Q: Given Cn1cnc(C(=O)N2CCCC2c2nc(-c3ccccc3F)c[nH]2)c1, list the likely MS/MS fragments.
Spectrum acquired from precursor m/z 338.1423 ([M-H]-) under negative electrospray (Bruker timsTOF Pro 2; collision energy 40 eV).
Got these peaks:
174.061 4 C10H7FN2-
200.075 19 C12H9FN2-
201.084 100 C12H10FN2-
213.084 32 C13H10FN2-
